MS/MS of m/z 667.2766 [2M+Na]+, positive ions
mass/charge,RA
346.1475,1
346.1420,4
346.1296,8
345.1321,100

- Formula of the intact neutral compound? C18H18N4O2
- Precursor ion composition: C36H36N8NaO4+
- Fragmentation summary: 345.1321 C18H18N4NaO2+
- What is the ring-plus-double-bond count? 12
- MS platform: Bruker timsTOF Pro 2
- Collision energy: 20 eV
- CCS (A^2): 243.3
